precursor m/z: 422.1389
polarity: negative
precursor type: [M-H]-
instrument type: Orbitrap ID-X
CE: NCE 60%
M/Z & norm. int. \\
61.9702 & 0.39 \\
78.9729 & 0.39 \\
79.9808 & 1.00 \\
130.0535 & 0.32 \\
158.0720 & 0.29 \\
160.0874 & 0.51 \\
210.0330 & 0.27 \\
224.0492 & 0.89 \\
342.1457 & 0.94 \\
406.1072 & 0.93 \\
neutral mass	423.1477
precursor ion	C20H20N7O2S-
fragments	406.1072 C19H16N7O2S-; 160.0874 C9H10N3-; 79.9808 H2NO2S-; 78.9729 HNO2S-; 61.9702 NOS-
formula	C20H21N7O2S
rdbe	14
groups	aniline nitrogen, sulfonamide, benzene ring, pyrazole, pyrimidine
smiles	[nH]1nc2cc(N(C)c3ccnc(Nc4ccc(C)c(S(N)(=O)=O)c4)n3)ccc2c1C
name	VEGFR-2-IN-6
